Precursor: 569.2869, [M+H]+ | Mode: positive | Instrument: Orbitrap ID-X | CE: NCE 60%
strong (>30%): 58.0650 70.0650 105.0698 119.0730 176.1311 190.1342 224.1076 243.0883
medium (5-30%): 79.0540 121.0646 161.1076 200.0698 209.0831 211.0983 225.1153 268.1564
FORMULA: C32H36N6O4
SMILES: COc1ccc(N(C(=O)Oc2c(C)cccc2C)c2ccnc(Nc3ccc(N4CCN(C)CC4)cc3)n2)c(OC)c1
NAME: WH-4-023
